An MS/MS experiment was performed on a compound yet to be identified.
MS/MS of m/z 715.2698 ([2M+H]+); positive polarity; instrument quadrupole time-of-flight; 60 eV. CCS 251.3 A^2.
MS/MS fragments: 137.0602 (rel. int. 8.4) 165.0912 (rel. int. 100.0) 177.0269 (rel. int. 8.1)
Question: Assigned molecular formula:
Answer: C16H18F3N3O3
Question: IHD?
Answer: 8
Question: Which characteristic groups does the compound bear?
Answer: amide; methoxy; benzene ring; pyrazole; trifluoromethyl
Question: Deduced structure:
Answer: CCOc1cc(CNC(=O)c2cnn(CC(F)(F)F)c2)ccc1OC
